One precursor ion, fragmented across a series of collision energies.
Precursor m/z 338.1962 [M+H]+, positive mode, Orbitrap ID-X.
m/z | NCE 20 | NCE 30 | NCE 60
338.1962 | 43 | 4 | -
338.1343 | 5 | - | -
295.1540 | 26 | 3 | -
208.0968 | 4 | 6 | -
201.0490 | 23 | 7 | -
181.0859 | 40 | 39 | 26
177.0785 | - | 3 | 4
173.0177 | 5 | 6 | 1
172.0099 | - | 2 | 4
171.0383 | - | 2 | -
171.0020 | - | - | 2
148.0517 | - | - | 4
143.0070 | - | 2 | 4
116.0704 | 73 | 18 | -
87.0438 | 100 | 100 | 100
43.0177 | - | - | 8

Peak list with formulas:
295.1540 C16H23O5+, 181.0859 C10H13O3+, 116.0704 C5H10NO2+, 87.0438 C4H7O2+
Top-ranked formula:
C18H27NO5
What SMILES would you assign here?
COc1cc(C2NCCC3(OCCO3)C2(C)C)cc(OC)c1OC
